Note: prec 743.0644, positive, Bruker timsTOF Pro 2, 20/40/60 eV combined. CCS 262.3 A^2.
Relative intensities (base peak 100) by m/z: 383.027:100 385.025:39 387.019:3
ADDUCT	[2M+Na]+
FORMULA	C14H17ClN2O3S2
